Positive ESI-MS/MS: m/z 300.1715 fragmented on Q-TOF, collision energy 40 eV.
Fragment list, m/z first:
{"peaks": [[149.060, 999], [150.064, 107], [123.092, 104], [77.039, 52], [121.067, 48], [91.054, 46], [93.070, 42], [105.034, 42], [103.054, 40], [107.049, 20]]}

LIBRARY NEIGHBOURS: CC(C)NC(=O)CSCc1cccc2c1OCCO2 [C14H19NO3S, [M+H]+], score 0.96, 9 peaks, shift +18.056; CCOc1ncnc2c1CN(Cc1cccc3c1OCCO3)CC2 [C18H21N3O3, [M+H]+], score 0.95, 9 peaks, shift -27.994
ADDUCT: [M+H]+
CANDIDATE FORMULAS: C10H21N9S (+0.5 ppm), C14H22FN3O3 (-1.0 ppm), C9H23ClFN7O (+1.9 ppm), C17H21N3O2 (+2.8 ppm), C14H25N3O2S (-8.4 ppm); 21 CHNOPSFCl formulas within 10 ppm
FORMULA: C17H21N3O2
DIAGNOSTIC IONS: 91.054 = benzyl/tropylium; 77.039 = phenyl
SMILES: c1cc(CNCC2CCCn3ccnc32)c2c(c1)OCCO2
